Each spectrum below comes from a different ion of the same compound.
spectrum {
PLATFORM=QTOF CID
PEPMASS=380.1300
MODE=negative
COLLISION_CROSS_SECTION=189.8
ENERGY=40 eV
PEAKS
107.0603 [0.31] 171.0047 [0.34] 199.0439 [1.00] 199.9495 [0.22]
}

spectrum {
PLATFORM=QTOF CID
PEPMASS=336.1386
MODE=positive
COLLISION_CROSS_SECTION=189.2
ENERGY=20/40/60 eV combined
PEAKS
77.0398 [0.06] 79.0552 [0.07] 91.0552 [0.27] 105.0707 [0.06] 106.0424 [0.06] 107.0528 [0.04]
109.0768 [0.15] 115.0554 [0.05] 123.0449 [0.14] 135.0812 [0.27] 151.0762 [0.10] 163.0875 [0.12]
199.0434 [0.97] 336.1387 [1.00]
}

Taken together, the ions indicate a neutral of 335.1318 from 380.1300 as [M+HCOO]-; 335.1313 from 336.1386 as [M+H]+.
{"formula": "C16H21N3O3S", "fragments": "from the [M+HCOO]- precursor, 199.0439 C9H11O3S-; 107.0603 C6H7N2-", "smiles": "CCOc1ccc(S(=O)(=O)N2Cc3c[nH]nc3C(C)C2)cc1C"}
